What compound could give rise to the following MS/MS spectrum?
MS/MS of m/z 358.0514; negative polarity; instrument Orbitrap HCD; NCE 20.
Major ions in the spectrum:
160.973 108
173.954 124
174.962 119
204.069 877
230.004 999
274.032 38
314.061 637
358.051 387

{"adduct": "[M-H]-", "neutral_mass": "359.0594", "formula": "C15H18ClNO5S", "rdbe": "7", "smiles": "c1c(Cl)cc(S(=O)(=O)N(CC2CCOC2)C2CC2)cc1C(=O)O", "name": "3-chloro-5-{cyclopropyl[(oxolan-3-yl)methyl]sulfamoyl}benzoic acid"}
